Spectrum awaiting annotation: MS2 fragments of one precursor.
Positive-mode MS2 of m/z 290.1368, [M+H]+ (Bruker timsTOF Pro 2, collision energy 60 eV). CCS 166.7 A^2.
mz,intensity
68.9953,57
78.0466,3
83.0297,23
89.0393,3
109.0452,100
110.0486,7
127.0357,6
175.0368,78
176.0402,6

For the [M+H]+ case the neutral comes to 290.1368 - 1.0073 = 289.1295 Da.
Note: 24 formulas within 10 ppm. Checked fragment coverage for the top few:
C9H16FN7O3 -1.2 ppm, 70%
C14H18F3NO2 +1.9 ppm, 95%
C17H17F2NO +5.9 ppm, 76%
C14H18F3NO2 explains m/z 68.9953 as CF3+, a fragment for which C17H17F2NO has no subformula.
The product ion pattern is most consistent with C14H18F3NO2 (mass error +1.9 ppm, RDBE 5).
Interpreting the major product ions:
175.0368 C8H6F3O+, loss of C6H13NO
127.0357 C7H5F2+, loss of C7H14FNO2
78.0466 C6H6+, loss of C8H13F3NO2
68.9953 CF3+, loss of C13H19NO2
Interpreted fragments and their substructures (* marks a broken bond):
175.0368 *Cc1ccc(OC(F)(F)F)cc1
78.0466 *c1ccc(*)cc1
68.9953 *C(F)(F)F
Verdict: OCC1CCC(NCc2ccc(OC(F)(F)F)cc2)C1 (formula C14H18F3NO2).
Note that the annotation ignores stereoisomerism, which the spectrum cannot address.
